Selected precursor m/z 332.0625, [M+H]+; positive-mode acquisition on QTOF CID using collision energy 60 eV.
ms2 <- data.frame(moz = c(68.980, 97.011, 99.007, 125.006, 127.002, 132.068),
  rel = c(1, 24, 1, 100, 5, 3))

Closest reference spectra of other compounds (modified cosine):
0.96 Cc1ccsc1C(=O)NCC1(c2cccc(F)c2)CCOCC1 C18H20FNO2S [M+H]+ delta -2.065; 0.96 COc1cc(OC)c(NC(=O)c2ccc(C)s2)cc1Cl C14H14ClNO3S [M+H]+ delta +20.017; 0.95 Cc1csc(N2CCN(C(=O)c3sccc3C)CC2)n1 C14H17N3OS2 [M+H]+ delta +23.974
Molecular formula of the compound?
C16H14ClN3OS
Product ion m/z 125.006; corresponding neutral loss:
C10H10ClN3
Translate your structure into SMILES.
Cc1cc(NC(=O)c2sccc2C)n(-c2cccc(Cl)c2)n1
Putative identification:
N-[1-(3-chlorophenyl)-3-methyl-1H-pyrazol-5-yl]-3-methylthiophene-2-carboxamide
